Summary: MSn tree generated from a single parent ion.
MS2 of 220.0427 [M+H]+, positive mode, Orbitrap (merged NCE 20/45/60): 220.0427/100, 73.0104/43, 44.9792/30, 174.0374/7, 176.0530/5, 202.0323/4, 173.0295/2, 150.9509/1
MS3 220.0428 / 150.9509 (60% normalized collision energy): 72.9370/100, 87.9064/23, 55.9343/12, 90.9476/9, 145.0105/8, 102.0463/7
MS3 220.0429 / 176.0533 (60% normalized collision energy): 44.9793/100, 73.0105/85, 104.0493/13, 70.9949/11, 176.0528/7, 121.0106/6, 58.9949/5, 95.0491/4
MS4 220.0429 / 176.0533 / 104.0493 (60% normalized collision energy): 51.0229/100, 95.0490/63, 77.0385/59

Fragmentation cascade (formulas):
C11H10NO2S+, minus CO2 gives C10H10NS+
formula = C11H9NO2S
smiles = Cc1cnc(-c2cccc(C(=O)O)c2)s1
